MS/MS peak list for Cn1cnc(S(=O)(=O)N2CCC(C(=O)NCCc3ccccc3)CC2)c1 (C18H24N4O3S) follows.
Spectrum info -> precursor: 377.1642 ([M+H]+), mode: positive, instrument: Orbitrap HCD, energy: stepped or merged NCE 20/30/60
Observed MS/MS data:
(82.065,13) "C5H8N+";(105.070,17) "C8H9+";(113.017,11);(163.017,66);(174.033,37) "C5H8N3O2S+";
(228.080,62) "C9H14N3O2S+";(256.075,59) "C10H14N3O3S+";(377.164,100) "C18H25N4O3S+"
